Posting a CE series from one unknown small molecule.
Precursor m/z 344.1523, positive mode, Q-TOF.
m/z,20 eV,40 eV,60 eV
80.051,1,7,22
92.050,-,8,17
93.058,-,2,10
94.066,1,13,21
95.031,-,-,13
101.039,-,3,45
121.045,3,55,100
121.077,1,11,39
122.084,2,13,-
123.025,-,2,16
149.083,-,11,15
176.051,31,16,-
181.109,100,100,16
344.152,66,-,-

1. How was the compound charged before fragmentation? [M+H]+
2. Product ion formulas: 176.051 C10H7FNO+; 95.031 C6H4F+; 92.050 C6H6N+
3. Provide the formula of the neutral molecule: C17H18FN5O2
4. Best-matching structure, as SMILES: COC1CN(Cc2ncc(-c3cccc(F)c3)o2)CC1c1c[nH]nn1
